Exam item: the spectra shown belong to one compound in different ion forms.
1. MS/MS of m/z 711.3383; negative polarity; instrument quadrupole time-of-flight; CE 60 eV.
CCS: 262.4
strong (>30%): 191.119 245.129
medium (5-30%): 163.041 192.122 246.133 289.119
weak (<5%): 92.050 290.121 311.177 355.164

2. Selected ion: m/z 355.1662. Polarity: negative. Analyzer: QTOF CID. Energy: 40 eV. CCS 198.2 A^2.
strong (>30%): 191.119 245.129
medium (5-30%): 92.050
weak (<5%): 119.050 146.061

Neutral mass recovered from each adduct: 356.1728 from 711.3383 as [2M-H]-, 356.1735 from 355.1662 as [M-H]-.
Formula	C20H24N2O4
Fragments	from the [M-H]- precursor, 245.129 C14H17N2O2-; 191.119 C11H15N2O-; 146.061 C9H8NO-; 92.050 C6H6N-
Smiles	CC(C)CNC(=O)c1ccc(NC(=O)C2C3C=CC(C3)C2C(=O)O)cc1
